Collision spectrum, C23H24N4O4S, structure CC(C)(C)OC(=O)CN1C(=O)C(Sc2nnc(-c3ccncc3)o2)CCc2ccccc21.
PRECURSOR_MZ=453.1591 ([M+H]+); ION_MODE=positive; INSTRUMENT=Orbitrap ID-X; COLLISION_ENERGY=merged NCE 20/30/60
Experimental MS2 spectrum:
121.039 / 498 | 122.047 / 350 | 123.013 / 804 |
144.080 / 1000 [C10H10N+] | 200.070 / 499 [C12H10NO2+] | 323.096 / 590 [C17H15N4OS+] |
397.097 / 767 [C19H17N4O4S+] | 453.159 / 345 [C23H25N4O4S+]
